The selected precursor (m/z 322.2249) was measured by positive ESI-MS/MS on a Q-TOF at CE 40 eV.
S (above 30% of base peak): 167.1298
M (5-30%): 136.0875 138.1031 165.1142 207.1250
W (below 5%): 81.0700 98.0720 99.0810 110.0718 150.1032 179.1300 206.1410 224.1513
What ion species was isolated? [M+H]+
Which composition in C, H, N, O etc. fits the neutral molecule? C16H27N5O2
Proposed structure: C1(c2n[nH]c(C)n2)CCCN(C(=O)CNC(=O)CCC(C)C)C1
